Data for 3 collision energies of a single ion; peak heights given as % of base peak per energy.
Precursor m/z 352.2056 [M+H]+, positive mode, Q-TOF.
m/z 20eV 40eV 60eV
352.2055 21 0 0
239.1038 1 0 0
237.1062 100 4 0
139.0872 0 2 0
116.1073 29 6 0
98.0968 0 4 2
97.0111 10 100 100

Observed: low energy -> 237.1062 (C12H17N2OS+) base peak; high energy -> 97.0111 (C5H5S+) base peak.
FORMULA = C18H29N3O2S
SMILES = CC(O)C1CCN(C(=O)NCC2CCN(Cc3cccs3)CC2)C1
